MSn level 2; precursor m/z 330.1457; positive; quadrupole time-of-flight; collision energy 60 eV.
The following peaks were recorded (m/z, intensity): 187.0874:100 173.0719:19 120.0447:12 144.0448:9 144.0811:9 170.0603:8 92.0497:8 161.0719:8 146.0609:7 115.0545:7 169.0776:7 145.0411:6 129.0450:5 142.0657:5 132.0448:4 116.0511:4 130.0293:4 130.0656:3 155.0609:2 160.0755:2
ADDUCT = [M+H]+
NEUTRAL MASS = 329.1376
FORMULA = C17H19N3O4
SMILES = C(CCC(=O)N1CCCC1C(=O)O)c1nc2ccccc2c(=O)[nH]1
